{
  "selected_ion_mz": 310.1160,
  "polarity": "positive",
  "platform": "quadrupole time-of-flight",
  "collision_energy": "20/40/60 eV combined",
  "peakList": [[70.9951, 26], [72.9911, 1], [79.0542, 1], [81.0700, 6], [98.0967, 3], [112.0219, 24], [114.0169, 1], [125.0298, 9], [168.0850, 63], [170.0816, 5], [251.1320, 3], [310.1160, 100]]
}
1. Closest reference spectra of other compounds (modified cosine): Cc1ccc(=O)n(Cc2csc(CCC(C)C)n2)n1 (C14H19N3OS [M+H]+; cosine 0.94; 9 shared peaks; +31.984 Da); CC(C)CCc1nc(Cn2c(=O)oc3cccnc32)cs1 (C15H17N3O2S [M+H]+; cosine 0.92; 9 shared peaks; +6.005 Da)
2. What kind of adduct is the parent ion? [M+H]+
3. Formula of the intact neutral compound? C13H19N5S2
4. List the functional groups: thioether, thiazole, pyrimidine
5. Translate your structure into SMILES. CC(C)CCc1nc(CSc2nc(N)cc(N)n2)cs1
